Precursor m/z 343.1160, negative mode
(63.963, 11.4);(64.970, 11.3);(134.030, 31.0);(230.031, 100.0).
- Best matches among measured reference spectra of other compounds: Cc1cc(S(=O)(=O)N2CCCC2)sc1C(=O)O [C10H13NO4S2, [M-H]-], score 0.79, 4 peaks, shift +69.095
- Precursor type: [M-H]-
- Formula: C15H24N2O3S2
- how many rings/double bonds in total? 5
- What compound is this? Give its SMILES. CC1CN(S(=O)(=O)c2ccc(CCNC(=O)C(C)(C)C)s2)C1
- Name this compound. 2,2-dimethyl-N-(2-{5-[(3-methylazetidin-1-yl)sulfonyl]thiophen-2-yl}ethyl)propanamide
- MS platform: Bruker timsTOF Pro 2
- Which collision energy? stepped 20/40 eV
- Collision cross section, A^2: 174.7
